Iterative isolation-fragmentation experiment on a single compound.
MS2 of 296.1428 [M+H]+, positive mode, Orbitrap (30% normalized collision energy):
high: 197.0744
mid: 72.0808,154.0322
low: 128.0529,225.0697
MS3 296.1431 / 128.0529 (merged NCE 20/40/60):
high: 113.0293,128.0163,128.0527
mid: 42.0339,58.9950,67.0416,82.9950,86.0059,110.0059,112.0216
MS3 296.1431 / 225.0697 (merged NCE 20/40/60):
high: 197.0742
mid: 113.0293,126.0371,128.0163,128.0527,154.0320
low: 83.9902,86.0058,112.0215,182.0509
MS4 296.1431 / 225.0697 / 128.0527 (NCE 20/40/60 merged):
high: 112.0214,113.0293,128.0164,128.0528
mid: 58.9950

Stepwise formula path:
C14H22N3O2S+, minus C8H12N2O2 gives C6H10NS+
C14H22N3O2S+, minus C4H9N gives C10H13N2O2S+, minus C4H3NO2 gives C6H10NS+
{"formula": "C14H21N3O2S", "name": "N-[(2S)-1-oxo-1-(pyrrolidin-1-yl)propan-2-yl]-2-(propan-2-yl)-1,3-thiazole-5-carboxamide", "smiles": "CC(NC(=O)c1cnc(C(C)C)s1)C(=O)N1CCCC1"}
